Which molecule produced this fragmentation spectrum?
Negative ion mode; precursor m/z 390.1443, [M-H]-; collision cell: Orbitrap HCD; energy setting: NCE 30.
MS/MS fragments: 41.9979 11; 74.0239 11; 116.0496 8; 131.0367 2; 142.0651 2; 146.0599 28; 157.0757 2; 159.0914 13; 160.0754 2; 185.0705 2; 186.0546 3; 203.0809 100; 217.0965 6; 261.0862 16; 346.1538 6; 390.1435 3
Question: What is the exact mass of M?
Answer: 391.1532
Question: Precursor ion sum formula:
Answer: C22H20N3O4-
Question: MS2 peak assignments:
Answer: 261.0862 C13H13N2O4-, 203.0809 C11H11N2O2-, 159.0914 C10H11N2-, 146.0599 C9H8NO-, 74.0239 C2H4NO2-
Question: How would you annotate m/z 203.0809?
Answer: C11H11N2O2-
Question: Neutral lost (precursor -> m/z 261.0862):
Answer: C9H7N
Question: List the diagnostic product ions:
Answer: 74.0239 = glycinate; 41.9979 = cyanate
Question: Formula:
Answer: C22H21N3O4
Question: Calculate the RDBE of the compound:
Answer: 14
Question: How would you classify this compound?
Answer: Organic acids and derivatives > Carboxylic acids and derivatives
Question: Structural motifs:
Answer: carboxylic acid; amide; methoxy; benzene ring; indole
Question: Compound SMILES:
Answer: COc1ccc2c(ccn2CC(=O)NC(Cc2c[nH]c3ccccc23)C(=O)O)c1
